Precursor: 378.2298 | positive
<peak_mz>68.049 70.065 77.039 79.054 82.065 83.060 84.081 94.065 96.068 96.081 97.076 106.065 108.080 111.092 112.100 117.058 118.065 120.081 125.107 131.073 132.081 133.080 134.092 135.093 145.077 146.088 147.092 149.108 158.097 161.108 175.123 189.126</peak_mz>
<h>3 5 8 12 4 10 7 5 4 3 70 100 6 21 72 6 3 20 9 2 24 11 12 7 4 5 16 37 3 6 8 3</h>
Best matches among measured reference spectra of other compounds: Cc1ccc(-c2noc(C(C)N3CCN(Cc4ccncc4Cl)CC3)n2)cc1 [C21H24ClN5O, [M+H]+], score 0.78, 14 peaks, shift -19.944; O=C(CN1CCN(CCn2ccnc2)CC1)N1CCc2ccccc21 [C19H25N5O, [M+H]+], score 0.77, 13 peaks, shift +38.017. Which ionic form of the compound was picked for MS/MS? [M+H]+. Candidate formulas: C22H27N5O (+2.6 ppm), C21H31NO5 (+6.1 ppm), C19H31N5OS (-6.4 ppm), C19H37ClNO2P (-6.7 ppm); 31 CHNOPSFCl formulas within 10 ppm. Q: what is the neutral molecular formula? C22H27N5O. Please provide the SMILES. n1oc(C(C)N2CCN(Cc3ncccc3C)CC2)nc1-c1ccc(C)cc1. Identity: 1-{1-[3-(4-methylphenyl)-1,2,4-oxadiazol-5-yl]ethyl}-4-[(3-methylpyridin-2-yl)methyl]piperazine. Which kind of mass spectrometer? Bruker timsTOF Pro 2. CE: 60 eV. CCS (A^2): 201.6.
